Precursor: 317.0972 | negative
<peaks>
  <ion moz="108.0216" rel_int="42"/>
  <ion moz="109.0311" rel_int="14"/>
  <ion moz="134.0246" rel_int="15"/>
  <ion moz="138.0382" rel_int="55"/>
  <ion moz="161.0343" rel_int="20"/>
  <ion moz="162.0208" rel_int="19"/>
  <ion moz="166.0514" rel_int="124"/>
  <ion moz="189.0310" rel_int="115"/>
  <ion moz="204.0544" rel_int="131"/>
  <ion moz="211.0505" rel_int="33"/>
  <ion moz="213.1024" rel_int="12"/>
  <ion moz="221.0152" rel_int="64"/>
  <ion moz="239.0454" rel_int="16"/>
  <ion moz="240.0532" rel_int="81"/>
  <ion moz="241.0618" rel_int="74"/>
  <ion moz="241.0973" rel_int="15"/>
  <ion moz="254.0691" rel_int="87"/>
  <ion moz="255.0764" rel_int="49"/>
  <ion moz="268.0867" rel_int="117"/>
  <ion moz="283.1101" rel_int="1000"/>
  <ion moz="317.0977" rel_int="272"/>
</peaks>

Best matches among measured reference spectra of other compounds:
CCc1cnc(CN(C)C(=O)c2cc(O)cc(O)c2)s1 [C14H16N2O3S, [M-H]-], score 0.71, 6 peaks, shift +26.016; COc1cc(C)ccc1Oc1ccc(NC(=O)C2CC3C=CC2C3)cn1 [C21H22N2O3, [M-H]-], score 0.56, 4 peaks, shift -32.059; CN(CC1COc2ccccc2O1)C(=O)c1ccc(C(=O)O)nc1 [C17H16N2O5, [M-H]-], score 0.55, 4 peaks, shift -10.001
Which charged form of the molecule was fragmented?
[M-H]-
Assigned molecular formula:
C16H18N2O3S
Connectivity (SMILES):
N(C)(Cc1nc2c(s1)CCCC2)C(=O)c1cc(O)cc(O)c1
Instrument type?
Bruker timsTOF Pro 2
Energy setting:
20/40/60 eV combined
CCS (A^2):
185.5
